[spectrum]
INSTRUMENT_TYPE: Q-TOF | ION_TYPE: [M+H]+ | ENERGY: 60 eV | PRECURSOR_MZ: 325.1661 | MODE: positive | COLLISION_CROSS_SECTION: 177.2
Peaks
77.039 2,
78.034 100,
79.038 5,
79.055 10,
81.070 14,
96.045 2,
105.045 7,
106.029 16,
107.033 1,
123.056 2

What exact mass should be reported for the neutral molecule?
324.1586
Which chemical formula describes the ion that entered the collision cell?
C18H21N4O2+
Annotate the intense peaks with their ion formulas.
106.029 C6H4NO+; 81.070 C6H9+; 78.034 C5H4N+
The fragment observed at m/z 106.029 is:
C6H4NO+
How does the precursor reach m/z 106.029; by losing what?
C12H17N3O
Give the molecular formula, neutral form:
C18H20N4O2
What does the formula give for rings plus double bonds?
11
Substructure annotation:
amide, pyridine
What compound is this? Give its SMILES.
O=C(NC1CCC(NC(=O)c2ccccn2)CC1)c1ccccn1
